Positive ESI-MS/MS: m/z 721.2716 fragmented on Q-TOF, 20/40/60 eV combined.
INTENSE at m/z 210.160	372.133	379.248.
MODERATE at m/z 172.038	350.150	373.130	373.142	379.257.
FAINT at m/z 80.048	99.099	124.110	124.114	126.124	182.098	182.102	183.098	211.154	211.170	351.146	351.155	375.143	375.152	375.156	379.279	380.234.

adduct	[2M+Na]+
neutral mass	349.1426
formula	C20H19N3O3
precursor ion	C40H38N6NaO6+
smiles	O=C(c1cccc2ccc(O)nc12)N1CCC(OCc2ccncc2)C1
